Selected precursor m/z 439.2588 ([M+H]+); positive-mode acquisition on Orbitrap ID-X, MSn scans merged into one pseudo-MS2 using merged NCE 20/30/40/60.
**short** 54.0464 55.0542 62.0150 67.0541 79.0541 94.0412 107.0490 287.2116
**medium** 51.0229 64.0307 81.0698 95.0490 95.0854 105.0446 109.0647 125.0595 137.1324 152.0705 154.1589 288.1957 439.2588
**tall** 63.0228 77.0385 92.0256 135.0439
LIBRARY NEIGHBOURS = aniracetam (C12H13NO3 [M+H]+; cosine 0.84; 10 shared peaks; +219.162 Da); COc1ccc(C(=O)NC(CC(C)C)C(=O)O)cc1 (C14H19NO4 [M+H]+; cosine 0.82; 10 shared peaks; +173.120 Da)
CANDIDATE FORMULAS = C26H34N2O4 (-0.8 ppm), C26H40ClFS (-1.8 ppm), C19H40ClN4O3P (-2.6 ppm), C26H37ClF2O (+3.2 ppm), C17H33F3N8S (+3.3 ppm); 43 CHNOPSFCl formulas within 5 ppm
FORMULA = C26H34N2O4
SMILES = COc1ccc(C(=O)NCC2(C)CC(NC(=O)c3ccc(OC)cc3)CC(C)(C)C2)cc1
